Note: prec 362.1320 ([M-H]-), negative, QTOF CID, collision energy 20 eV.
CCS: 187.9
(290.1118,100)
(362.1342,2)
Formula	C18H19F2N3O3
Fragments	290.1118 C15H14F2N3O-
Groups	carboxylic acid, amide, benzene ring, pyrazole, aryl fluoride
Smiles	O=C(O)CCN(Cc1ccc(F)c(F)c1)C(=O)c1n[nH]c2c1CCCC2
